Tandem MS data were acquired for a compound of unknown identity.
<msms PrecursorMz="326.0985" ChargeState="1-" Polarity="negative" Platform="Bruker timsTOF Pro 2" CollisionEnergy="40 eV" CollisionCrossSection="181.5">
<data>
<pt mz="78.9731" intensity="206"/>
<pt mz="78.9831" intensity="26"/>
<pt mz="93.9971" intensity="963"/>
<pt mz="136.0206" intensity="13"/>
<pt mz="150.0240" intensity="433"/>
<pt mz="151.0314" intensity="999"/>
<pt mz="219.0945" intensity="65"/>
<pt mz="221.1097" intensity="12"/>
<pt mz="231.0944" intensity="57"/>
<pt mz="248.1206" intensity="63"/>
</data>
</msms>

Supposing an [M-H]- ion, M works out to 326.0985 + 1.0073 = 327.1058 Da.
Candidate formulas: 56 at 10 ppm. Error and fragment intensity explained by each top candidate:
C15H22NO3PS -0.1 ppm, 100%
C16H22ClNO2S -0.6 ppm, 100%
C14H18FN3O3S +1.5 ppm, 100%
C12H20F2NO5P +3.2 ppm, 100%
C10H17F3N5O2P -4.3 ppm, 100%
C14H18FN3O3S and C15H22NO3PS explain the fragments about equally well. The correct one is C14H18FN3O3S (+1.5 ppm, RDBE 7).
Interpreting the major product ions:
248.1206 C13H15FN3O-, loss of CH2O2S
231.0944 C13H12FN2O-, loss of CH5NO2S
219.0945 C12H12FN2O-, loss of C2H5NO2S
151.0314 C7H4FN2O-, loss of C7H13NO2S
93.9971 CH4NO2S-, loss of C13H13FN2O
78.9731 HNO2S-, loss of C14H16FN2O
Bond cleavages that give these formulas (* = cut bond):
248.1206 *NCC1CCN(c2nc3cc(F)ccc3o2)CC1
231.0944 *CC1CCN(c2nc3cc(F)ccc3o2)CC1
219.0945 *C1CCN(c2nc3cc(F)ccc3o2)CC1
151.0314 *N(*)c1nc2cc(F)ccc2o1
Everything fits CS(=O)(=O)NCC1CCN(c2nc3cc(F)ccc3o2)CC1, a C14H18FN3O3S molecule.
